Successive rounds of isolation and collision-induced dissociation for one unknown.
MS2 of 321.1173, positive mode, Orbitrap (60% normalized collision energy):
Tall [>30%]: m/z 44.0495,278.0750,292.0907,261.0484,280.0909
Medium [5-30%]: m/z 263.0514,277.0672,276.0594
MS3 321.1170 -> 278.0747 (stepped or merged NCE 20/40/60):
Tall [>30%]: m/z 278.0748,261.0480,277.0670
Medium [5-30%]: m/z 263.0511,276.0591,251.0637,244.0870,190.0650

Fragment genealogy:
C18H17N4S+ -(C2H5N)-> C16H12N3S+
Name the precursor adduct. [M+H]+. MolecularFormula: C18H16N4S. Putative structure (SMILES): CN1CCc2nc3sc(C#N)c(N)c3c(-c3ccccc3)c2C1. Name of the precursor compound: 3-amino-6-methyl-4-phenyl-5,6,7,8-tetrahydrothieno[2,3-b][1,6]naphthyridine-2-carbonitrile.
